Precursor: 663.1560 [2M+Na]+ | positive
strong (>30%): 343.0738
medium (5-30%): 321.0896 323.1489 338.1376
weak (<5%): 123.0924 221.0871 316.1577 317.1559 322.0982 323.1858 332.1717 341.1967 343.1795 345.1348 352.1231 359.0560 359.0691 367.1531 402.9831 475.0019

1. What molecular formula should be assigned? C15H16N2O4S
2. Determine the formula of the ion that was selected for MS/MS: C30H32N4NaO8S2+
3. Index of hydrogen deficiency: 9
4. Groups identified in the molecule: ester; amide; lactam; methoxy; thioether; benzene ring
5. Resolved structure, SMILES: COC(=O)c1ccc2c(c1)CCN2C(=O)CN1CSCC1=O
6. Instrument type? Bruker timsTOF Pro 2
7. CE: 20/40/60 eV combined
8. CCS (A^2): 283.9
